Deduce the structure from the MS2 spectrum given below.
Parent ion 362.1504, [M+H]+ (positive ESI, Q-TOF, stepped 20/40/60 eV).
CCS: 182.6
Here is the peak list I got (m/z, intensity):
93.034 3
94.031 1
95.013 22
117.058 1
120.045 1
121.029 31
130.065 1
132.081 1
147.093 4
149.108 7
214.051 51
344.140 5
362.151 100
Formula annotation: C21H19N3O3. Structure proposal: O=C(Nc1ccc(C(=O)N2CCCC2c2cccnc2)cc1)c1ccco1. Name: N-{4-[2-(pyridin-3-yl)pyrrolidine-1-carbonyl]phenyl}furan-2-carboxamide.
